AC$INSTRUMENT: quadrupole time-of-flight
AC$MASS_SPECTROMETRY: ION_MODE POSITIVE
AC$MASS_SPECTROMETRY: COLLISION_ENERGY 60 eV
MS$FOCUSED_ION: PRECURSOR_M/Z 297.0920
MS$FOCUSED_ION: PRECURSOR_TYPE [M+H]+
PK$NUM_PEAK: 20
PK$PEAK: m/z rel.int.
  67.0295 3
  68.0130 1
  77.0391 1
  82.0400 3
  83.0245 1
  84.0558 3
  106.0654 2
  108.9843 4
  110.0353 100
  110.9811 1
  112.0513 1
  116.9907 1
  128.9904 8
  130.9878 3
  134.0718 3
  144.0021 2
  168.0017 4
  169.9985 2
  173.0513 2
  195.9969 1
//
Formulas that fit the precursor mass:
C16H15F3S (+0.2 ppm), C13H14ClFN4O (+2.4 ppm), C14H9FN6O (+8.6 ppm), C16H10F2N4 (-8.9 ppm); 47 CHNOPSFCl formulas within 10 ppm
Formula:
C13H14ClFN4O
Structure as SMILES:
CC(C)n1ncc(C(=O)Nc2ccc(F)c(Cl)c2)c1N
Record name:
5-amino-N-(3-chloro-4-fluorophenyl)-1-(propan-2-yl)-1H-pyrazole-4-carboxamide
